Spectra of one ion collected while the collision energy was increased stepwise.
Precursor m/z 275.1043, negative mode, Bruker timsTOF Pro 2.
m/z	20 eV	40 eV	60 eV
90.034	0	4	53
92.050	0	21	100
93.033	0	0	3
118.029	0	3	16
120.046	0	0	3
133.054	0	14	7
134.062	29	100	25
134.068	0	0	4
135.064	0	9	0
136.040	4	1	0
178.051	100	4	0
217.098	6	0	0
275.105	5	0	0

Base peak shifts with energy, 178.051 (C9H8NO3-) first, then 92.050 (C6H6N-) at the top of the ramp.
Q: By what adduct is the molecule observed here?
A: [M-H]-
Q: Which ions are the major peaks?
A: 178.051 C9H8NO3-; 134.062 C8H8NO-; 133.054 C8H7NO-; 118.029 C7H4NO-; 92.050 C6H6N-; 90.034 C6H4N-
Q: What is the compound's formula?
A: C14H16N2O4
Q: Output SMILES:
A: C=CCNC(=O)COC(=O)c1cccc(NC(C)=O)c1
